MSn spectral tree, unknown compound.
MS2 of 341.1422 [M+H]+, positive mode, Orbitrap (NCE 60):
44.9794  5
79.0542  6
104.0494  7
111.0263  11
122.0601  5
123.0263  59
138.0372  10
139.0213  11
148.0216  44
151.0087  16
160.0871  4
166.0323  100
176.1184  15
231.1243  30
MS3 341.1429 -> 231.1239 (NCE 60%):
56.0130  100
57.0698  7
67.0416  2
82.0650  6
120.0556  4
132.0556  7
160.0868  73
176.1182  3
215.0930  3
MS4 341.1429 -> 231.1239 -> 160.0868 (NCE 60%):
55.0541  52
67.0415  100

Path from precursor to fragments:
C18H21N4OS+ -(C6H6S)-> C12H15N4O+ -(C3H5NO)-> C9H10N3+
Give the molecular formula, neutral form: C18H20N4OS
Structure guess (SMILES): CC(C)(C)c1cn2nc(C(=O)N3CCc4sccc4C3)ccc2n1
